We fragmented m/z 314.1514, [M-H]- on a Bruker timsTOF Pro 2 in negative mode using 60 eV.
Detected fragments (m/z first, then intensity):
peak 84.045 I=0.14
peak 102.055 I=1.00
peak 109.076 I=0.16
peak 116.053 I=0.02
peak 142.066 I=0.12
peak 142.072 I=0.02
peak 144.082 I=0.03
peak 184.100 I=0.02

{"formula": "C17H21N3O3", "smiles": "c1cccc(-n2nc(C)c(CC(=O)NCCCC(=O)O)c2C)c1"}
